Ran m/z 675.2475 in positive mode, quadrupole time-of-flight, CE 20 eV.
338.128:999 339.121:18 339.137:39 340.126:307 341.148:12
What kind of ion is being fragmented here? [2M+H]+
MONOISOTOPIC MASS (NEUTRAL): 337.1193
Deduce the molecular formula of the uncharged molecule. C16H20ClN3O3
